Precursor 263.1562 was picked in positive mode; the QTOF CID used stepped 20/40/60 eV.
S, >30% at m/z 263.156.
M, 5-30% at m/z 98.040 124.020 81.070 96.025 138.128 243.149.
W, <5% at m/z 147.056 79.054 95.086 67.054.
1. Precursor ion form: [M+H]+
2. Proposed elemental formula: C15H19FN2O
3. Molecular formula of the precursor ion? C15H20FN2O+
4. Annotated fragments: 124.020 C6H3FNO+, 98.040 C5H5FN+, 81.070 C6H9+
5. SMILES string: O=C(c1ccncc1F)N1CCC2(CCCCC2)C1
